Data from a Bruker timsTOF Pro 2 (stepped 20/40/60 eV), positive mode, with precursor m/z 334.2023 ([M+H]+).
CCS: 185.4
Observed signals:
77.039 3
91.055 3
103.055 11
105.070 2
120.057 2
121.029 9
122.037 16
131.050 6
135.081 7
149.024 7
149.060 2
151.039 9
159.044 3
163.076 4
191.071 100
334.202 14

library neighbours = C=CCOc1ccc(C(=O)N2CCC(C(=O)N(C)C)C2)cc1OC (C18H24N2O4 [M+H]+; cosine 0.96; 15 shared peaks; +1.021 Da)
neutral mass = 333.1940
candidate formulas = C19H27NO4 (+3.0 ppm), C17H24FN5O (-4.4 ppm), C19H28ClN3 (-6.5 ppm), C20H28FNS (+7.1 ppm), C15H29FN3O2P (-9.4 ppm); 21 CHNOPSFCl formulas within 10 ppm
formula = C19H27NO4
fragments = 191.071 C11H11O3+, 151.039 C8H7O3+, 149.024 C8H5O3+, 135.081 C9H11O+, 131.050 C9H7O+, 122.037 C7H6O2+, 121.029 C7H5O2+, 103.055 C8H7+
groups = amide; methoxy; benzene ring
smiles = C=CCOc1ccc(C(=O)N2CCCC(COC)CC2)cc1OC
name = 1-[3-methoxy-4-(prop-2-en-1-yloxy)benzoyl]-4-(methoxymethyl)azepane
